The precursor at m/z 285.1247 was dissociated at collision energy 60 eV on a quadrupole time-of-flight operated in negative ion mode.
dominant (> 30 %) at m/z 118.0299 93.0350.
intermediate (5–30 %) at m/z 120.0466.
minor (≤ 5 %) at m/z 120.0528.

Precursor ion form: [M-H]-. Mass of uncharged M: 286.1317. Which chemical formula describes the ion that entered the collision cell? C16H17N2O3-. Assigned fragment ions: 120.0466 C7H6NO-, 118.0299 C7H4NO-, 93.0350 C6H5O-. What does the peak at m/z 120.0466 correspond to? C7H6NO-. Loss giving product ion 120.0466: C9H11NO2. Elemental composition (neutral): C16H18N2O3. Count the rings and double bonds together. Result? 9. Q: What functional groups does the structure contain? amide, benzene ring. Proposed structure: Cc1noc(C)c1CC(=O)NC1CCOc2ccccc21.
